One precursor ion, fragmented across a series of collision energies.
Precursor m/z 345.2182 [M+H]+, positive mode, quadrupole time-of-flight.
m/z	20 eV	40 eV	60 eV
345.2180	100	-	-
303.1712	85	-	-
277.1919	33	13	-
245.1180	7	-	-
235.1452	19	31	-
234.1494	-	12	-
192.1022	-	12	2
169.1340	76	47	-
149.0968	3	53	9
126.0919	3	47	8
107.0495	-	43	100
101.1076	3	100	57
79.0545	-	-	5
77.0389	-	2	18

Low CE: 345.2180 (C20H29N2O3+) most intense. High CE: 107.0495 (C7H7O+) most intense.
1. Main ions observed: 303.1712 C17H23N2O3+, 277.1919 C16H25N2O2+, 235.1452 C13H19N2O2+, 234.1494 C14H20NO2+, 192.1022 C11H14NO2+, 169.1340 C9H17N2O+, 149.0968 C10H13O+, 126.0919 C7H12NO+
2. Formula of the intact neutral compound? C20H28N2O3
3. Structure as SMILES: CC(C)Oc1cccc(CC(=O)N2CCCN(C(=O)C3CC3)CC2)c1
